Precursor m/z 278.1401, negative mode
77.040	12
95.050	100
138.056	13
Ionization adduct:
[M-H]-
Formula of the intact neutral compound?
C15H21NO4
Please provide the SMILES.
CCc1ccc(C(=O)NC2(CC(=O)O)CCCCC2)o1
Instrument:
Bruker timsTOF Pro 2
CE:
60 eV
Collision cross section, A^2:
173.3
